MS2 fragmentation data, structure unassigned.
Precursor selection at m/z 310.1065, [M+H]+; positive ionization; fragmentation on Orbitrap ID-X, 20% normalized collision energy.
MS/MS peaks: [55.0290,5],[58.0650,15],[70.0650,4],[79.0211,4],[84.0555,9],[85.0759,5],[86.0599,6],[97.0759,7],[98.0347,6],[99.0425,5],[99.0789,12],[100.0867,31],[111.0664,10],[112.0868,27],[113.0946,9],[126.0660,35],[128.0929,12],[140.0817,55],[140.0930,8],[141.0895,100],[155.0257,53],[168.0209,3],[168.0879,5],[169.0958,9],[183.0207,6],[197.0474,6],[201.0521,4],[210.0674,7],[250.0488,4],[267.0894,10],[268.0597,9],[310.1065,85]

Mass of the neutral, [M+H]+ basis: 310.1065 - 1.0073 = 309.0992 Da
Mass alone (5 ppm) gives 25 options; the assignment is C13H16ClN5O2, error -0.1 ppm, RDBE 8.
Peak-by-peak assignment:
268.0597 C10H11ClN5O2+, loss of propene (C3H6)
169.0958 C6H11N5O+, loss of C7H6ClO
155.0257 C8H8ClO+, loss of C5H9N5O
128.0929 C4H10N5+, loss of C9H7ClO2
111.0664 C4H7N4+, loss of C9H10ClNO2
Bond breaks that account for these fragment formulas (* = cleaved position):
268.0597 *n1nnnc1NC(=O)COc1ccc(Cl)cc1C
169.0958 *CC(=O)Nc1nnnn1CCC
155.0257 *COc1ccc(Cl)cc1C
128.0929 *Nc1nnnn1CCC
Record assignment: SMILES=CCCn1nnnc1NC(=O)COc1ccc(Cl)cc1C; formula=C13H16ClN5O2
